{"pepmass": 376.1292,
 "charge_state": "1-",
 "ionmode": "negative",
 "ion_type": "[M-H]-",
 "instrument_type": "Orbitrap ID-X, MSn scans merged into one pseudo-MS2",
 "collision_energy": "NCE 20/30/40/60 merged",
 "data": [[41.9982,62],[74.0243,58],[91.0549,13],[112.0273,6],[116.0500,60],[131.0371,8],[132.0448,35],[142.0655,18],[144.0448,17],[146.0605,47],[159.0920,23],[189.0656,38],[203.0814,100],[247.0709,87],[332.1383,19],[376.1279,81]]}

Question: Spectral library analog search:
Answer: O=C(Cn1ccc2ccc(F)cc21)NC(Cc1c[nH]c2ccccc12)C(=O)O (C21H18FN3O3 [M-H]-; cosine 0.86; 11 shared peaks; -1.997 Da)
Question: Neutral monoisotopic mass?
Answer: 377.1376
Question: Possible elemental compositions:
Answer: C14H21F6N3S (+1.2 ppm), C9H19F4N9OS (-1.2 ppm), C21H19N3O4 (-2.9 ppm); 54 CHNOPSFCl formulas within 5 ppm
Question: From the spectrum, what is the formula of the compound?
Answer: C21H19N3O4
Question: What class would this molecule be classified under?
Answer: Organic acids and derivatives > Carboxylic acids and derivatives > Amino acids, peptides, and analogues
Question: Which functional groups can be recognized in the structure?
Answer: carboxylic acid; amide; lactam; benzene ring; indole
Question: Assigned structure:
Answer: O=C(CN1Cc2ccccc2C1=O)NC(Cc1c[nH]c2ccccc12)C(=O)O
